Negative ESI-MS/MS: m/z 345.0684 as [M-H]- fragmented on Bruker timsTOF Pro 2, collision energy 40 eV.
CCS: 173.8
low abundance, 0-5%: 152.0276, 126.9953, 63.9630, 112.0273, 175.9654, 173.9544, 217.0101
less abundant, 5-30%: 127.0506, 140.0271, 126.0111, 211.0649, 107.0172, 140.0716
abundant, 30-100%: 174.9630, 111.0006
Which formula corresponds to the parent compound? C14H19ClN2O4S. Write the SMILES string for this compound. CNC(=O)C(C)NC(=O)C(C)(C)S(=O)(=O)c1ccc(Cl)cc1. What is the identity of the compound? 2-(4-chlorobenzenesulfonyl)-2-methyl-N-[(1R)-1-(methylcarbamoyl)ethyl]propanamide.
